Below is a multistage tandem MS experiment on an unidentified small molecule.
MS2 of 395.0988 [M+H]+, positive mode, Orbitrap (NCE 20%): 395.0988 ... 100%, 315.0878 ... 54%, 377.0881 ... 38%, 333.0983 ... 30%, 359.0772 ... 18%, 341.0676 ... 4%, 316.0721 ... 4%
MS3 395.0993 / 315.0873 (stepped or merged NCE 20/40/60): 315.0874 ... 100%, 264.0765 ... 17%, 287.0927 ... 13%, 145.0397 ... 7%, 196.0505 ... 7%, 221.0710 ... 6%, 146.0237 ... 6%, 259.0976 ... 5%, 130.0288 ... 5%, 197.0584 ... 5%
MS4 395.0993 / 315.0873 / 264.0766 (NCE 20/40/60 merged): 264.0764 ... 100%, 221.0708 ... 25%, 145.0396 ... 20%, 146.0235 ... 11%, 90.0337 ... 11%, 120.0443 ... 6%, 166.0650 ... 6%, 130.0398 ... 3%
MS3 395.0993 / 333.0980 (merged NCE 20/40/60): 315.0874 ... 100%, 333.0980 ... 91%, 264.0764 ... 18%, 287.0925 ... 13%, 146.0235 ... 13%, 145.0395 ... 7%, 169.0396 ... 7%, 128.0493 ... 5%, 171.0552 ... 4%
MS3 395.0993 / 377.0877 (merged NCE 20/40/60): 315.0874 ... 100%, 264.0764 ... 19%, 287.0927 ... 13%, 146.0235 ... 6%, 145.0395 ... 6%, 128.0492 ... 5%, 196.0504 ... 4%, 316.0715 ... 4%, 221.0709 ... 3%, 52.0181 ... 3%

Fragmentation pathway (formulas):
C19H15N4O6+, minus CH4O4 gives C18H11N4O2+, minus C3HN gives C15H10N3O2+
C19H15N4O6+, minus CH2O3 gives C18H13N4O3+
C19H15N4O6+, minus H2O gives C19H13N4O5+
Formula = C19H14N4O6
Smiles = O=C(O)c1cc(Nc2ccccc2C(=O)O)nc(Nc2ccccc2C(=O)O)n1
